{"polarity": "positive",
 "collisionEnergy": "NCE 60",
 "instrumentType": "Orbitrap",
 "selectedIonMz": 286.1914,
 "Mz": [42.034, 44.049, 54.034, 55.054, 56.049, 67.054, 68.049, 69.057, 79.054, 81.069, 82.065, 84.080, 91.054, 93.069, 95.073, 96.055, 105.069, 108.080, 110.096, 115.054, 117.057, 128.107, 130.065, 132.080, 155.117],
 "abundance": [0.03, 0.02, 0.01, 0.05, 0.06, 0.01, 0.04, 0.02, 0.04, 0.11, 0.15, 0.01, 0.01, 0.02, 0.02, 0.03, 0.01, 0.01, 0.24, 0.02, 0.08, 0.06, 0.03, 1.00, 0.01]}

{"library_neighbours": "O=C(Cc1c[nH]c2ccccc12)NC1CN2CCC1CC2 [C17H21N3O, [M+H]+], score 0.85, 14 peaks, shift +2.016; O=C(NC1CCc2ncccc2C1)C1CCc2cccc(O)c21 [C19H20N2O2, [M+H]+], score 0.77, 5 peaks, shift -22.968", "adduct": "[M+H]+", "candidate_formulas": "C17H23N3O (0.0 ppm), C9H25ClFN7 (-1.0 ppm), C7H21F2N9O (+1.4 ppm), C14H24FN3O2 (-4.0 ppm), C12H23F4N3 (+4.6 ppm)", "formula": "C17H23N3O", "fragments": "132.080 C9H10N+, 117.057 C8H7N+, 110.096 C7H12N+, 82.065 C5H8N+, 81.069 C6H9+, 68.049 C4H6N+, 56.049 C3H6N+, 55.054 C4H7+", "smiles": "O=C(NC1CN2CCC1CC2)C1CCNc2ccccc21"}
